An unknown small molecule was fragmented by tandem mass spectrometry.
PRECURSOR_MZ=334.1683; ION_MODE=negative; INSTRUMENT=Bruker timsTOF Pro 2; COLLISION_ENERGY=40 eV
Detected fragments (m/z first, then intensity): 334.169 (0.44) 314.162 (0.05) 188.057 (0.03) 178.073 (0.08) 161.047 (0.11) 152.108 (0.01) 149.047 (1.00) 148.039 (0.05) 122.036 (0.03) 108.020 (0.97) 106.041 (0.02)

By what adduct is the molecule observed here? [M-H]-. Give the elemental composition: C16H22FN5O2. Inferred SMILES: O=C(NCCc1nnc2c(=O)[nH]ccn12)C(F)CC1CCCCC1.
